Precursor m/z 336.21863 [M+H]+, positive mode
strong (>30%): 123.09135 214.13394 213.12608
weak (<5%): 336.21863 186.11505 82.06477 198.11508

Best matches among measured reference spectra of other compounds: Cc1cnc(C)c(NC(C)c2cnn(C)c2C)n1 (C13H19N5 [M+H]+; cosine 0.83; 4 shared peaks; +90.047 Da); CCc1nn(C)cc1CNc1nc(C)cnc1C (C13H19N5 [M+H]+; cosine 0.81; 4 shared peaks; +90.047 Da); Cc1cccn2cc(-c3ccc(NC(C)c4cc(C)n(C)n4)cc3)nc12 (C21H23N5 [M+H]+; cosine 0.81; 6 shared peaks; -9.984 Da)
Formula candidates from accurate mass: C20H25N5 (+1.1 ppm), C12H26F5N5 (+1.5 ppm), C16H30FNO5 (+1.6 ppm); 8 CHNOPSFCl formulas within 5 ppm
Formula: C20H25N5
Major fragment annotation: 214.13394 C13H16N3+, 213.12608 C13H15N3+, 123.09135 C7H11N2+
Output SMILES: Cc1cc(C(C)Nc2ccc(-c3cn4c(n3)CCCC4)cc2)nn1C
Which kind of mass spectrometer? Orbitrap ID-X
Which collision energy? 45% (normalized)
